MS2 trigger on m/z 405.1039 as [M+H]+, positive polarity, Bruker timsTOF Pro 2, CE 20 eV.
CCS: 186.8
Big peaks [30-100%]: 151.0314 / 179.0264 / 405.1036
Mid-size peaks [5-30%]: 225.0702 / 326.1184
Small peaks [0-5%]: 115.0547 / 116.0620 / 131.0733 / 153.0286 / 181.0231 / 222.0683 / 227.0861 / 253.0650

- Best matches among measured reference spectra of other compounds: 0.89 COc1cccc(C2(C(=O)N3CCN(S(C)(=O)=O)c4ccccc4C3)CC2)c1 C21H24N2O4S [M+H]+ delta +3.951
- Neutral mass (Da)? 404.0961
- Formulas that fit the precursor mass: C20H21ClN2O3S (+1.2 ppm), C10H21F5N4O3S2 (-2.2 ppm), C8H21ClF4N8S2 (+2.7 ppm), C13H12N10O6 (+6.2 ppm), C16H17ClN8OS (+7.8 ppm); 216 CHNOPSFCl formulas within 10 ppm
- Formula: C20H21ClN2O3S
- Which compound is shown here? 4-[1-(3-chlorophenyl)cyclopropanecarbonyl]-1-methanesulfonyl-2,3,4,5-tetrahydro-1H-1,4-benzodiazepine
- Proposed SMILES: c1(C2(C(=O)N3CCN(S(C)(=O)=O)c4ccccc4C3)CC2)cccc(Cl)c1
